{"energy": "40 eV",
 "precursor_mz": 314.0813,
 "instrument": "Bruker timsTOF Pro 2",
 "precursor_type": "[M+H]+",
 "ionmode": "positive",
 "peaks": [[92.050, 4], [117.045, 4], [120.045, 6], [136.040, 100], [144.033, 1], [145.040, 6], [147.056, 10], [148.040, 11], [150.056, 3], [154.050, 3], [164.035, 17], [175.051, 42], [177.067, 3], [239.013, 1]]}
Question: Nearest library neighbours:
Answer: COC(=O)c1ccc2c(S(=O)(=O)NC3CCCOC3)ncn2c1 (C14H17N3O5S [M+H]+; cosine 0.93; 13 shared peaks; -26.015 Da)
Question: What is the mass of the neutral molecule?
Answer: 313.0732
Question: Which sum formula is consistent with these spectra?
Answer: C12H15N3O5S
Question: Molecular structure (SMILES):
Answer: COC(=O)c1ccc2c(S(=O)(=O)NCC(C)O)ncn2c1
